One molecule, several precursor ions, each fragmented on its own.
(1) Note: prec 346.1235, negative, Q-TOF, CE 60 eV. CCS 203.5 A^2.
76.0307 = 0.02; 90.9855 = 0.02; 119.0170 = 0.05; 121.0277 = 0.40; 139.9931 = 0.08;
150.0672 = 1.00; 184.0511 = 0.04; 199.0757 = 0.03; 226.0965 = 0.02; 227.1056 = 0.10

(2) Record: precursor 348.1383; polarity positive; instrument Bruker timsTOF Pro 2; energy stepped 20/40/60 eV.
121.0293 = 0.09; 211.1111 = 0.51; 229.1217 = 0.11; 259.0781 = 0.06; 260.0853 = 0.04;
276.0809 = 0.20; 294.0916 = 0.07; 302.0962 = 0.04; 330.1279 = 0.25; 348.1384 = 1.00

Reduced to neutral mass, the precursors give 347.1308 from 346.1235 as [M-H]-; 347.1310 from 348.1383 as [M+H]+.
Q: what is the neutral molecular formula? C17H21N3O3S
Assigned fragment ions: from the [M+H]+ precursor, 330.1279 C17H20N3O2S+, 302.0962 C15H16N3O2S+, 294.0916 C13H16N3O3S+, 276.0809 C13H14N3O2S+, 260.0853 C13H14N3OS+
Compound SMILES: n1[nH]c(CCC)cc1NC(=O)c1ccc(S(=O)(=O)C2CCC2)cc1
